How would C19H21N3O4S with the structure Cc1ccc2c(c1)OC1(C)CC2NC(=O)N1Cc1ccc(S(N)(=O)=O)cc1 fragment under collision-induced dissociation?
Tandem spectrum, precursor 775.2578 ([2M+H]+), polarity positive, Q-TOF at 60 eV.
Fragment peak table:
# large, above 30% of base peak
159.0810
# medium, 5-30%
345.1268,162.0555,388.1328,227.0862
# small, below 5%
170.0272,161.0973,307.1446
Ion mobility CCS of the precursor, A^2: 263.4
